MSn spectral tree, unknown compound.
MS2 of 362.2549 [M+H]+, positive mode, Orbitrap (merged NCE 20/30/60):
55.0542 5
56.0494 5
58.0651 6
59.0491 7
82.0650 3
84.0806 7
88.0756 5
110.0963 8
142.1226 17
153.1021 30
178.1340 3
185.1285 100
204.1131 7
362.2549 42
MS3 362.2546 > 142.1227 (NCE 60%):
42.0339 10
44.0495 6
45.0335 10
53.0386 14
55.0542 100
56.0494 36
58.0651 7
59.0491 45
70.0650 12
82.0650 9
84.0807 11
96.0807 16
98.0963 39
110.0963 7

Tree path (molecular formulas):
C19H32N5O2+ -(C11H16N4O)-> C8H16NO+
formula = C19H31N5O2
smiles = COCCN1CCC(NC(=O)N2CCc3cnc(C(C)C)nc3C2)CC1
